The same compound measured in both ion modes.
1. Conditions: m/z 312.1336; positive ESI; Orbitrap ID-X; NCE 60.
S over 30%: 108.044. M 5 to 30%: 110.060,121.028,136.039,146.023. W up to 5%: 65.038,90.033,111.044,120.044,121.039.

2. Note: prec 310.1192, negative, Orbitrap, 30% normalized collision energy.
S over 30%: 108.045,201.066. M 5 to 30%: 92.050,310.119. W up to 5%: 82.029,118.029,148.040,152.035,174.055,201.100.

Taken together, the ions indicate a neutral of 311.1263 from 312.1336 as [M+H]+; 311.1265 from 310.1192 as [M-H]-.
1. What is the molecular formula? C17H17N3O3
2. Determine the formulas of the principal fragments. from the [M+H]+ precursor, 146.023 C8H4NO2+; 136.039 C7H6NO2+; 121.028 C7H5O2+; 110.060 C6H8NO+; 108.044 C6H6NO+
3. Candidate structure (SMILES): c1cc(C(=O)NC2CC2)ccc1NC(=O)c1cccc(=O)n1C
